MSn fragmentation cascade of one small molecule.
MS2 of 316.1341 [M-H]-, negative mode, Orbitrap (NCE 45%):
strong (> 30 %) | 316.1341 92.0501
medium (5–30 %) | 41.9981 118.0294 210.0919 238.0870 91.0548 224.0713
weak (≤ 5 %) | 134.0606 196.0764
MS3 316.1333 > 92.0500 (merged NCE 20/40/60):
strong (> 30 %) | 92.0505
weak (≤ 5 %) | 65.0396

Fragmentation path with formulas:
C21H18NO2- -(C15H12O2)-> C6H6N-
- Deduce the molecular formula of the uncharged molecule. C21H19NO2
- Tentative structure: Cc1ccc(C(=O)Nc2cccc(C(O)c3ccccc3)c2)cc1
